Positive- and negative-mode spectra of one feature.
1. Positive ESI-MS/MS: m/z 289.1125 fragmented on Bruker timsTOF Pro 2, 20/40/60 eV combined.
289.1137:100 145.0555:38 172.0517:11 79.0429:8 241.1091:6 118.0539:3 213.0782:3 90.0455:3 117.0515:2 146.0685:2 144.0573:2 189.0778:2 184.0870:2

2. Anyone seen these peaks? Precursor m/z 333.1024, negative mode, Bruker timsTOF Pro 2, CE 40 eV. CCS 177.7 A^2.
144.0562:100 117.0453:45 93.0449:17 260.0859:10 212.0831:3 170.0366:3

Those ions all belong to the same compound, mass 288.1052 from 289.1125 as [M+H]+; 288.1042 from 333.1024 as [M+HCOO]-.
{"formula": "C14H16N4OS", "fragments": "from the [M+H]+ precursor, 241.1091 C13H13N4O+, 213.0782 C11H9N4O+, 172.0517 C9H6N3O+, 79.0429 C5H5N+", "smiles": "CSC1(CNC(=O)c2cnn(-c3cccnc3)c2)CC1"}
